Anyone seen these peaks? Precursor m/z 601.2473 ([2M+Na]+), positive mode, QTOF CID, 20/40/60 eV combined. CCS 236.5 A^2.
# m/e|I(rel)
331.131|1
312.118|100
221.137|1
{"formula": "C14H18F3NO2"}
